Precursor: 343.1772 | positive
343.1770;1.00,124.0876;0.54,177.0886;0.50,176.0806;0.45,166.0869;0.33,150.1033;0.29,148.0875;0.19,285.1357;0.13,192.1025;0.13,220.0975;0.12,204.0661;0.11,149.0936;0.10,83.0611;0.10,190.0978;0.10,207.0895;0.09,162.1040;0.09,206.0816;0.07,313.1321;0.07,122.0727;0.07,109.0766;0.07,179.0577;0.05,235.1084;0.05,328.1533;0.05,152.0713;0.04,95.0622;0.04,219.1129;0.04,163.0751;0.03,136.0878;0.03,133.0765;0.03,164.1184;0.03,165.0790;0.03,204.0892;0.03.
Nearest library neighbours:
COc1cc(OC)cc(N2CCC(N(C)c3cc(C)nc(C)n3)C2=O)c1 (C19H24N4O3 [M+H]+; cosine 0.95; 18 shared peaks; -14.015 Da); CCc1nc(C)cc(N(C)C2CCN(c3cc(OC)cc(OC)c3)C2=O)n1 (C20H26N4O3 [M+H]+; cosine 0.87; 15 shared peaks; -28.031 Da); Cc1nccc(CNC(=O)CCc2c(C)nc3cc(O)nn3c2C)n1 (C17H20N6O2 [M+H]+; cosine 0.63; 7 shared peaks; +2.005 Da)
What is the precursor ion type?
[M+H]+
Identify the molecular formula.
C18H22N4O3
Top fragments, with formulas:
176.0806 C9H10N3O+; 166.0869 C9H12NO2+; 150.1033 C8H12N3+; 148.0875 C8H10N3+; 124.0876 C6H10N3+
What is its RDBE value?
10
Resolved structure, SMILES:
COc1cc(OC)cc(N2CCC(N(C)c3ccnc(C)n3)C2=O)c1
Instrument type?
Bruker timsTOF Pro 2
Energy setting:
40 eV
CCS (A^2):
190.4
